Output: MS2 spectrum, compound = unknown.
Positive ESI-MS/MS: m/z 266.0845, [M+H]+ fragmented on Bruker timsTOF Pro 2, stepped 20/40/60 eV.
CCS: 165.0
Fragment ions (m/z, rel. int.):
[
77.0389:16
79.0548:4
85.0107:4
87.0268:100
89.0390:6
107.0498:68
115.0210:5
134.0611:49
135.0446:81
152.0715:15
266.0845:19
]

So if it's [M+H]+, the molecule itself is 266.0845 - 1.0073 = 265.0772 Da.
Tolerance 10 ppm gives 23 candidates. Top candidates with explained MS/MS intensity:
C13H15NO3S -0.2 ppm, 100%
C8H16ClN5OS +3.1 ppm, 84%
C7H16N5O2PS +3.7 ppm, 100%
C9H11N7OS +10.0 ppm, 100%
Peak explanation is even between C13H15NO3S and C9H11N7OS. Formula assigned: C13H15NO3S (-0.2 ppm, RDBE 7).
Fragment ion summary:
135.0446 C8H7O2+, loss of C5H9NOS
134.0611 C8H8NO+, loss of C5H8O2S
107.0498 C7H7O+, loss of C6H9NO2S
87.0268 C4H7S+, loss of C9H9NO3
77.0389 C6H5+, loss of C7H11NO3S; phenyl
Answer: 4-{[(thiolan-3-yl)formamido]methyl}benzoic acid; C13H15NO3S; O=C(O)c1ccc(CNC(=O)C2CCSC2)cc1
